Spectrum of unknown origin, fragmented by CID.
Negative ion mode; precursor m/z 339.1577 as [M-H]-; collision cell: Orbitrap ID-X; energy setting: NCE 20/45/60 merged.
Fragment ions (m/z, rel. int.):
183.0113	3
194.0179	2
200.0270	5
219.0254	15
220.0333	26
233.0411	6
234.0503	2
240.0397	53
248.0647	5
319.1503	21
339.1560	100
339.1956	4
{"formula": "C19H23F3O2", "groups": "phenol; benzene ring; trifluoromethyl; long alkyl chain", "name": "(E/Z)-E64FC26", "smiles": "CCCCCCCCC=C1C=C(C(F)(F)F)c2cc(O)c(O)cc21"}
